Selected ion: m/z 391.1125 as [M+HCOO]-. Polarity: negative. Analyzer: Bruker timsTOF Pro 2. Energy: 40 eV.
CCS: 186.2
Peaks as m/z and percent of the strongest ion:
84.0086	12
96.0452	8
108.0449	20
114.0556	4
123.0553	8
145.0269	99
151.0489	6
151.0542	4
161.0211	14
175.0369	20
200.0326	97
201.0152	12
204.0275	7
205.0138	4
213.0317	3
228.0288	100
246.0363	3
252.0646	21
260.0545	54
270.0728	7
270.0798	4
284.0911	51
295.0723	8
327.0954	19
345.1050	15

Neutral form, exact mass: 346.1140. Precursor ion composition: C16H18F3N2O6-. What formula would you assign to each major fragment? 327.0954 C15H14F3N2O3-; 284.0911 C14H13F3NO2-; 260.0545 C11H9F3NO3-; 252.0646 C13H9F3NO-; 228.0288 C10H5F3NO2-; 200.0326 C9H5F3NO-; 145.0269 C7H4F3-; 108.0449 C6H6NO-. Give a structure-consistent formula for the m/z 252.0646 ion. C13H9F3NO-. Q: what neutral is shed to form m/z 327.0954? CH4O3. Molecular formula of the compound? C15H17F3N2O4. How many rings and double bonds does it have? 7. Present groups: amide, alcohol, methoxy, benzene ring, pyrrolidine, trifluoromethyl. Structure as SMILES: COc1cc(C(F)(F)F)ccc1C(=O)N1CC(O)C(CC(N)=O)C1. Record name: rac-2-[(3R,4S)-4-hydroxy-1-[2-methoxy-4-(trifluoromethyl)benzoyl]pyrrolidin-3-yl]acetamide.
